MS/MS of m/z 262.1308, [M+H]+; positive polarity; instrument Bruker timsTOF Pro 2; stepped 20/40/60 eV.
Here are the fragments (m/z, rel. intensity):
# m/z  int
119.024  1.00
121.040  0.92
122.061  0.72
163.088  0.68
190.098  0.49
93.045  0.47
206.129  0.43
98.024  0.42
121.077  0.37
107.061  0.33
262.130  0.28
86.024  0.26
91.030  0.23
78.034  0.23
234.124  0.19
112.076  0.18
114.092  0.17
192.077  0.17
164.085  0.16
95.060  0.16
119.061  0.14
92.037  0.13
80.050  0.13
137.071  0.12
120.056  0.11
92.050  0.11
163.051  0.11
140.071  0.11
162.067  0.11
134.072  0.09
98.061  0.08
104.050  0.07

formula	C12H15N5O2
smiles	O=C(c1ccc2nnnn2c1)N1CCOC(CC)C1
name	2-ethyl-4-{[1,2,3,4]tetrazolo[1,5-a]pyridine-6-carbonyl}morpholine
